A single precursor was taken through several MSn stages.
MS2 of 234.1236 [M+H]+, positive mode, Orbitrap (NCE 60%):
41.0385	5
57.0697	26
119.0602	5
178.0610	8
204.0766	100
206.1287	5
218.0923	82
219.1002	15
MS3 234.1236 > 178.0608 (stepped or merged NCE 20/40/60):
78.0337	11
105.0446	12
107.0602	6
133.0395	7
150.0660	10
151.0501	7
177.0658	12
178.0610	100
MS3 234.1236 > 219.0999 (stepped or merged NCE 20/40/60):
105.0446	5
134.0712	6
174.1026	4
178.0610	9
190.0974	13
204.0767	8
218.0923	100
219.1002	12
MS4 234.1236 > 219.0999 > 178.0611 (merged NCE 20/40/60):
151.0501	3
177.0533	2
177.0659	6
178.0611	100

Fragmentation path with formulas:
C12H16N3O2+ -(C4H8)-> C8H8N3O2+
C12H16N3O2+ -(CH3)-> C11H13N3O2+ -(C3H5)-> C8H8N3O2+
FORMULA: C12H15N3O2
SMILES: Cn1nc(C(C)(C)C)c2cc(C(=O)O)cnc21
